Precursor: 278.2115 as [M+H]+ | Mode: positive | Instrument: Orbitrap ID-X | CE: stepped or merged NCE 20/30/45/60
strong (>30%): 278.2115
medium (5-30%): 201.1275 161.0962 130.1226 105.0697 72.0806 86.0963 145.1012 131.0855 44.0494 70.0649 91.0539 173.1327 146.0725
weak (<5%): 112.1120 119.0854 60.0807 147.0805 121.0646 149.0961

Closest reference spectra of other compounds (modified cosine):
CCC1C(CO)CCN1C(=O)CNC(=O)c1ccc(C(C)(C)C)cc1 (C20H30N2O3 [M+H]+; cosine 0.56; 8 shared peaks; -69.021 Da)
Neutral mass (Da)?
277.2042
Elemental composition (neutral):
C17H27NO2
Do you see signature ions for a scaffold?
91.0539 = benzyl/tropylium
Name:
Zenidolol
Candidate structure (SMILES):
Cc1ccc(OCC(O)C(C)NC(C)C)c2c1CCC2
